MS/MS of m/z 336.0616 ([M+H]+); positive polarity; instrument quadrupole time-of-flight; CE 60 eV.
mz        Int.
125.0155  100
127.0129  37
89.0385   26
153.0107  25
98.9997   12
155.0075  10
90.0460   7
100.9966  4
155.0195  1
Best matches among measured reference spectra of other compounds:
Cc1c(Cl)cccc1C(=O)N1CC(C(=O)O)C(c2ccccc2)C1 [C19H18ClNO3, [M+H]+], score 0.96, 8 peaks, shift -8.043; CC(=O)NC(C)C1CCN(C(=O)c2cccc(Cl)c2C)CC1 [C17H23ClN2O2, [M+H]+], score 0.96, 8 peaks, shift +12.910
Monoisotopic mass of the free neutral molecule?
335.0536
What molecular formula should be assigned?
C14H13ClF3NO3
Precursor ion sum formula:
C14H14ClF3NO3+
Which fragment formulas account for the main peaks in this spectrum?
153.0107 C8H6ClO+; 125.0155 C7H6Cl+; 90.0460 C7H6+; 89.0385 C7H5+
Indicative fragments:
125.0155 = chlorobenzyl
Moieties:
carboxylic acid, amide, benzene ring, pyrrolidine, trifluoromethyl, aryl chloride
2D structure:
Cc1cc(C(=O)N2CC(C(=O)O)C(C(F)(F)F)C2)ccc1Cl
